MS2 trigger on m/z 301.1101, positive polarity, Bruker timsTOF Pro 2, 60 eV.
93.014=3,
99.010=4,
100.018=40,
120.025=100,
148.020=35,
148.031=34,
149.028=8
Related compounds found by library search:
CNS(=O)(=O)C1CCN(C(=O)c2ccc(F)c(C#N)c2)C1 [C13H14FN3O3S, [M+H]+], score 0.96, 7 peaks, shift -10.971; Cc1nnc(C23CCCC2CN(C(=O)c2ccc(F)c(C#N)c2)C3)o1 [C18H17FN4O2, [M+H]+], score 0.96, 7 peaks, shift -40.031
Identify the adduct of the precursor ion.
[M+H]+
Anyone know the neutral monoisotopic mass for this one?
300.1023
Give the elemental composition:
C15H13FN4O2
Which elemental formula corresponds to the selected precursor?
C15H14FN4O2+
Product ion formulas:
148.020 C8H3FNO+; 120.025 C7H3FN+; 100.018 C7H2N+; 93.014 C6H2F+
Annotation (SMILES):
Cc1nc(C2CCCN2C(=O)c2ccc(F)c(C#N)c2)no1
